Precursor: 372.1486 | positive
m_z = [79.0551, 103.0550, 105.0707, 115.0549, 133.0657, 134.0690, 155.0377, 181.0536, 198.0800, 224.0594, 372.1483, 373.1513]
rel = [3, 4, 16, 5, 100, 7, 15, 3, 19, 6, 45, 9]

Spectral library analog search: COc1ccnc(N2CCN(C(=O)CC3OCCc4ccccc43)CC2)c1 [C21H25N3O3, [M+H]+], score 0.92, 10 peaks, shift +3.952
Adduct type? [M+H]+
Candidate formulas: C16H23FN3O4P (+0.8 ppm), C15H25ClF3N3S (+0.9 ppm), C20H22ClN3O2 (+3.4 ppm), C11H23F5N3O3P (+4.3 ppm); 77 CHNOPSFCl formulas within 10 ppm
Empirical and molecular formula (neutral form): C20H22ClN3O2
Product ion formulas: 224.0594 C10H11ClN3O+; 198.0800 C9H13ClN3+; 155.0377 C7H8ClN2+; 133.0657 C9H9O+; 105.0707 C8H9+
What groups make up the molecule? amide; benzene ring; pyridine; piperazine; aryl chloride
Canonical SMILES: O=C(CC1OCCc2ccccc21)N1CCN(c2ccc(Cl)cn2)CC1
Instrument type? Bruker timsTOF Pro 2
Which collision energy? 20/40/60 eV combined
